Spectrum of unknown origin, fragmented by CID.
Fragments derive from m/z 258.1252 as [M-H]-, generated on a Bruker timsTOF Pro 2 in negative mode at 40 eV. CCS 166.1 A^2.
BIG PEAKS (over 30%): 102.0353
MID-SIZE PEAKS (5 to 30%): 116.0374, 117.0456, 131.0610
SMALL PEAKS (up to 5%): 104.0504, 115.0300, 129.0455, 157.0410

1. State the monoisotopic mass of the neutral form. 259.1321
2. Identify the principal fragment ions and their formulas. 131.0610 C8H7N2-; 117.0456 C7H5N2-; 102.0353 C7H4N-
3. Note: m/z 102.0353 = C7H4N-
4. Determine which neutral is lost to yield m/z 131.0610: C6H9NO2
5. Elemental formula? C14H17N3O2
6. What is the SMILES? N#Cc1ccc(NCC(=O)NC2CCOCC2)cc1
